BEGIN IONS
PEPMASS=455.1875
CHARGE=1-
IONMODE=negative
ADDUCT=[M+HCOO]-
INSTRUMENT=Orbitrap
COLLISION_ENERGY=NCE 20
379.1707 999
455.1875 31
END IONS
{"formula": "C22H28F2O5", "fragments": "379.1707 C21H25F2O4-", "groups": "ketone; alcohol; steroid-type tetracycle", "smiles": "CC1CC2C3CC(F)C4=CC(=O)C=CC4(C)C3(F)C(O)CC2(C)C1(O)C(=O)CO"}
